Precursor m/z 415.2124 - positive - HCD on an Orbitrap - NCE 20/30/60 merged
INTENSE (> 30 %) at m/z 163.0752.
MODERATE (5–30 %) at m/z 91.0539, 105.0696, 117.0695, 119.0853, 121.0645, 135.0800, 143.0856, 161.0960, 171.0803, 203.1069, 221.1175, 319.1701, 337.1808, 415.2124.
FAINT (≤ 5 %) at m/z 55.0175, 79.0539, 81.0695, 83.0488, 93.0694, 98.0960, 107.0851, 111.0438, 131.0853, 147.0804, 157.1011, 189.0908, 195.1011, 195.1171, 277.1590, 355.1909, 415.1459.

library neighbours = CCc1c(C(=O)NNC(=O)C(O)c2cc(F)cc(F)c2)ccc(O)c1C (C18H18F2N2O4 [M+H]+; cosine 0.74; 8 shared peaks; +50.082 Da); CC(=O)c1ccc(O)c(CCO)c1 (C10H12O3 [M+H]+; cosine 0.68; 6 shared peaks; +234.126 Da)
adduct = [M+H]+
neutral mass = 414.2042
candidate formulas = C24H30O6 (+2.1 ppm), C10H27F5N10S (-2.4 ppm), C20H34F4S2 (+3.2 ppm), C19H31ClN4O4 (+4.2 ppm), C17H33ClF2N4OS (+4.7 ppm); 51 CHNOPSFCl formulas within 5 ppm
formula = C24H30O6
precursor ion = C24H31O6+
rdbe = 10
class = Steroid lactones
groups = ester, lactone, ketone, methoxy, epoxide, steroid-type tetracycle
smiles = C123OC1CC1(C)C(CCC14CCC(=O)O4)C2C(C(=O)OC)CC1=CC(=O)CCC13C
name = Eplerenone
